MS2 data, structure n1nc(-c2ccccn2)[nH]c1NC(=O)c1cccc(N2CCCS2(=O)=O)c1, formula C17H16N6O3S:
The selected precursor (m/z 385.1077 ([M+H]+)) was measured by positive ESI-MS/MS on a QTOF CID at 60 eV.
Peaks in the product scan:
Peak m/z|rel_int (%)|Annotation
77.0388|18|C6H5+
78.0341|14|C5H4N+
79.0544|8|C6H7+
90.0344|7|C6H4N+
104.0499|100|C7H6N+
105.0704|21|
115.0548|7|C9H7+
117.0578|34|C8H7N+
120.0451|8|C7H6NO+
130.0660|11|C9H8N+
131.0731|12|C9H9N+
132.0452|39|C8H6NO+
132.0813|20|C9H10N+
146.0610|7|C9H8NO+
147.0679|7|C7H7N4+
196.0434|13|C9H10NO2S+
224.0384|19|C10H10NO3S+
275.1039|18|C15H11N6+
